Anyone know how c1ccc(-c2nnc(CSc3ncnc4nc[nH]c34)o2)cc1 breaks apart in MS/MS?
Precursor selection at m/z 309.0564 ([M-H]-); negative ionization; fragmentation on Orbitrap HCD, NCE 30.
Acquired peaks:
(189.0105,100) (151.0076,24)(C5H3N4S-) (309.0555,17)(C14H9N6OS-) (149.9997,15)(C5H2N4S-) (161.9998,5) (176.0154,4)
